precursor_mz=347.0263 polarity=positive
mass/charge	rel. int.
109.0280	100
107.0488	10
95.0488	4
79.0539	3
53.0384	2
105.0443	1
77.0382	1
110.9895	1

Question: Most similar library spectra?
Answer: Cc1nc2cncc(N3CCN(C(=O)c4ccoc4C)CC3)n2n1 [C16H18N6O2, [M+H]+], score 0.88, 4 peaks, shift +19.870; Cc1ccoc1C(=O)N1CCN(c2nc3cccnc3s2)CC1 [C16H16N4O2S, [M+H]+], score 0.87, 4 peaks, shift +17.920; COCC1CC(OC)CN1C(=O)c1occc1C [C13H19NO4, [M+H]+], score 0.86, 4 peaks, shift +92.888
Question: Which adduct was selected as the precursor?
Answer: [M+H]+
Question: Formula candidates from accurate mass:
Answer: C19H4F2N2O3 (+0.1 ppm), C14H10N4O3S2 (-1.2 ppm), C13H18Cl2F2S2 (-1.4 ppm), C8H15ClF3O7P (-1.7 ppm), C13H10Cl2F2N4O (-2.7 ppm); 70 CHNOPSFCl formulas within 5 ppm
Question: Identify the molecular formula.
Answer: C14H10N4O3S2
Question: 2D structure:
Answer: Cc1ccc(-c2nnc(CSc3nnc(-c4cccs4)o3)o2)o1
Question: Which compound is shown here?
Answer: 2-(5-methylfuran-2-yl)-5-({[5-(thiophen-2-yl)-1,3,4-oxadiazol-2-yl]sulfanyl}methyl)-1,3,4-oxadiazole
Question: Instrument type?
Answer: Orbitrap ID-X
Question: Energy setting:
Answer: 60% (normalized)
